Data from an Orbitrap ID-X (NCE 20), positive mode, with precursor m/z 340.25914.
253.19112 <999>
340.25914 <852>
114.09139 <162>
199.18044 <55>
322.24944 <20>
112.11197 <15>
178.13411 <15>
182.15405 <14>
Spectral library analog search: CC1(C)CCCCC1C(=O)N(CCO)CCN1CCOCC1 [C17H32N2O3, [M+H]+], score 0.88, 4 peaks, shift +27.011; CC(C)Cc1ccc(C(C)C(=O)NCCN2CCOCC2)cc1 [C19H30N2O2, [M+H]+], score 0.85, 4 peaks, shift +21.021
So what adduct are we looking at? [M+H]+
Monoisotopic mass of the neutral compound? 339.2522
Neutral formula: C18H33N3O3
Which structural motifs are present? amide; alcohol; tertiary amine; morpholine; pyrrolidine
Translate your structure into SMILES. O=C(CN1CCCC1CO)NCC1(N2CCOCC2)CCCCC1
